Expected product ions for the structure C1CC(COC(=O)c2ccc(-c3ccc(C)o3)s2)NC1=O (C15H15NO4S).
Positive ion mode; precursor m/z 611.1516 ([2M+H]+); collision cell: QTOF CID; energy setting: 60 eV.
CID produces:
> 30 %: 191.017 | 5–30 %: 119.049; 163.021 | ≤ 5 %: 98.060
Collision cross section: 240.4
